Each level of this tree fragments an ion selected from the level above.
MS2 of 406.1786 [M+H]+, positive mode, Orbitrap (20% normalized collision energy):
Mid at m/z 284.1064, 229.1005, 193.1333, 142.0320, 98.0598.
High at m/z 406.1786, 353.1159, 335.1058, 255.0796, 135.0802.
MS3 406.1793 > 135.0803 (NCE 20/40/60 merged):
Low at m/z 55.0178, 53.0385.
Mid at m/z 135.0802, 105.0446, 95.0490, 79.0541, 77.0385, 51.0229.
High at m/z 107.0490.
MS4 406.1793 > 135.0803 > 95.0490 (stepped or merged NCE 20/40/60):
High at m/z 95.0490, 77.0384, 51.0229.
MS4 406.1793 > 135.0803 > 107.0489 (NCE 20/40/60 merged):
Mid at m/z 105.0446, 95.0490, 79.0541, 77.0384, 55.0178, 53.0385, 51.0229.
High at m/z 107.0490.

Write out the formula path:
C20H28N3O4S+ -(C11H17N3O3S)-> C9H11O+ -(C3H4)-> C6H7O+
C20H28N3O4S+ -(C11H17N3O3S)-> C9H11O+ -(C2H4)-> C7H7O+
{"formula": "C20H27N3O4S", "smiles": "CCOc1ccc(CNS(=O)(=O)c2cc(C(=O)N3CCCC3)n(C)c2C)cc1", "name": "N-[(4-ETHOXYPHENYL)METHYL]-1,2-DIMETHYL-5-(PYRROLIDINE-1-CARBONYL)-1H-PYRROLE-3-SULFONAMIDE"}
